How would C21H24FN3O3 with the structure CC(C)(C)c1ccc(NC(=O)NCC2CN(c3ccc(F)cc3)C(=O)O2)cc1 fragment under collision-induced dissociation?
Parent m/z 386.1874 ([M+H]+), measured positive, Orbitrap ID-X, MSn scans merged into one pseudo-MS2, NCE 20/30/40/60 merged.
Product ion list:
peakList:
  56.049: 35
  57.070: 14
  91.054: 7
  94.065: 14
  118.078: 8
  124.056: 25
  135.048: 10
  138.071: 9
  150.071: 26
  150.128: 90
  211.088: 100
  386.188: 14
